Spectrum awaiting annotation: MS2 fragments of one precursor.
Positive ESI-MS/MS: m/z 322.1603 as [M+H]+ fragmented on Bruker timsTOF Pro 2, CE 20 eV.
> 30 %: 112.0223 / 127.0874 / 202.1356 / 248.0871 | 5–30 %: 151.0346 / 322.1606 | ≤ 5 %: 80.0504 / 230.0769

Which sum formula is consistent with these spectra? C13H24FN3O3S
Functional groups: sulfonamide; urea; piperidine
Can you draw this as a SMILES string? C(C)(C)(C)S(=O)(=O)N1CCC(NC(=O)N2CC(F)C2)CC1
